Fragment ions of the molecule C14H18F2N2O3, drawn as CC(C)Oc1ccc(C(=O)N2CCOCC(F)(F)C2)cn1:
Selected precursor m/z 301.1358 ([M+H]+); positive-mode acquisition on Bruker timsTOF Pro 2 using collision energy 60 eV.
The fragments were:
78.0344:23% = C5H4N+; 94.0293:30% = C5H4NO+; 95.0365:18% = C5H5NO+; 106.0291:19% = C6H4NO+; 120.0259:100% = C4H4F2NO+; 122.0241:15% = C6H4NO2+; 124.0397:35% = C6H6NO2+; 134.0416:17% = C5H6F2NO+
CCS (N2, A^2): 169.4
